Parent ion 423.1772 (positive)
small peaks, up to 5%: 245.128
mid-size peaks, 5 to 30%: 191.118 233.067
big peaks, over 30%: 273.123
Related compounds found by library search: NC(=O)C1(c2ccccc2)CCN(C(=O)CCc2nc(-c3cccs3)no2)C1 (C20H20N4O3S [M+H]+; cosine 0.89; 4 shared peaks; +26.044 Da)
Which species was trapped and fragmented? [M+H]+
Theoretical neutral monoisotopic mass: 422.1703
Which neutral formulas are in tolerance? C17H27FN2O9 (-0.3 ppm), C13H26N8O6S (+0.8 ppm), C21H22N6O4 (-0.8 ppm), C11H26ClF3N10S (-0.9 ppm), C18H31O9P (-1.5 ppm); 92 CHNOPSFCl formulas within 5 ppm
What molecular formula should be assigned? C21H22N6O4
Exercise: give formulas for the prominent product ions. 273.123 C15H17N2O3+, 233.067 C10H9N4O3+, 191.118 C11H15N2O+
Q: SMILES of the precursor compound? Cc1ccc(N2CCN(C(=O)CCC(=O)Nc3ccc4[nH]c(=O)[nH]c4n3)CC2=O)cc1
Instrument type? Orbitrap ID-X
Which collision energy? NCE 20
